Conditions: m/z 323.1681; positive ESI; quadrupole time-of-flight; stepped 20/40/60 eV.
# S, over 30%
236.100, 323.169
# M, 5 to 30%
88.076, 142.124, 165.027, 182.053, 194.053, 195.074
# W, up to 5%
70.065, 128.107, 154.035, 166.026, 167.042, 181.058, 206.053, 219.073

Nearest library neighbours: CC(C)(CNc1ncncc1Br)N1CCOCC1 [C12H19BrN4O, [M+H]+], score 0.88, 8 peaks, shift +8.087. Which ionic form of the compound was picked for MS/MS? [M+H]+. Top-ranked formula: C16H20F2N4O. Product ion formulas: 236.100 C12H12F2N3+, 194.053 C9H6F2N3+, 182.053 C8H6F2N3+, 165.027 C8H3F2N2+, 142.124 C8H16NO+, 88.076 C4H10NO+. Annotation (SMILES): CC(C)(CNc1cnc2cc(F)c(F)cc2n1)N1CCOCC1. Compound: 6,7-difluoro-N-[2-methyl-2-(morpholin-4-yl)propyl]quinoxalin-2-amine.
